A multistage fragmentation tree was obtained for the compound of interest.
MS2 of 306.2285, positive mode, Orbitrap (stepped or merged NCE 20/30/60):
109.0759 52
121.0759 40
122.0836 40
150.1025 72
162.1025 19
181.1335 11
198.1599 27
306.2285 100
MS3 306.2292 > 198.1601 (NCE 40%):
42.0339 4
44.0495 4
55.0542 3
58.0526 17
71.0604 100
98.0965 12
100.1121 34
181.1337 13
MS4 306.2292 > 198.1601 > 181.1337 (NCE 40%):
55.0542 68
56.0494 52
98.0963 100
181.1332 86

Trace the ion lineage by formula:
C16H28N5O+ -(C6H8N2)-> C10H20N3O+ -(H3N)-> C10H17N2O+
Q: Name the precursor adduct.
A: [M+H]+
Q: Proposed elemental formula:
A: C16H27N5O
Q: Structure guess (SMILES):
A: Cn1cncc1C1CN(CC(=O)N2CCCCCC2)CC1N
